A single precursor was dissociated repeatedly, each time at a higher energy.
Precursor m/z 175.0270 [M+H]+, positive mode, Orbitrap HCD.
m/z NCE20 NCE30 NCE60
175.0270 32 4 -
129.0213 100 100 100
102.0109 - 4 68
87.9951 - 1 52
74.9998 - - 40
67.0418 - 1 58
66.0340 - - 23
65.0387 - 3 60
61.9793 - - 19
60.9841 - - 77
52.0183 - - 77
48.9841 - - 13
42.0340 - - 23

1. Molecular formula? C6H7ClN2O2
2. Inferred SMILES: Cc1c(Cl)cnn1CC(=O)O
